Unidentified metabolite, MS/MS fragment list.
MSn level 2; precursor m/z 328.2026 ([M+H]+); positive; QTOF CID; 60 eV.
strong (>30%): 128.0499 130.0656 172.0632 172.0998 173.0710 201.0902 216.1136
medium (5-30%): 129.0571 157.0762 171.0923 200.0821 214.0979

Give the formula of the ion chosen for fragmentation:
C19H26N3O2+
Composition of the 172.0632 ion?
C10H8N2O+
Which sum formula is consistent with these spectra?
C19H25N3O2
IHD?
9
Identify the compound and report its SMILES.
CN(C)c1cc(C(=O)NC2CCOC(C)(C)C2)c2ccccc2n1
